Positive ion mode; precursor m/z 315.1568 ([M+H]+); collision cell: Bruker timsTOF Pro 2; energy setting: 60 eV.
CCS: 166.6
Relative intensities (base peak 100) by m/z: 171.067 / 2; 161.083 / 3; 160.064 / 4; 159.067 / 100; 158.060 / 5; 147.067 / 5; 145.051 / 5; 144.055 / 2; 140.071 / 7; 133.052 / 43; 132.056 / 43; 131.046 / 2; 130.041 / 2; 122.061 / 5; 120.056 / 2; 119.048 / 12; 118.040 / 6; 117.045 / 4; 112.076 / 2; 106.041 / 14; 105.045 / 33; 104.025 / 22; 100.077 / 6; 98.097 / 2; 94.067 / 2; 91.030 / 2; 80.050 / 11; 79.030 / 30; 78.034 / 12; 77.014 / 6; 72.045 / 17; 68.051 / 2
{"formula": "C15H18N6O2", "smiles": "C1(C(=O)N(C)C)CC(=O)N(C2CN(c3nccnc3C#N)C2)C1"}
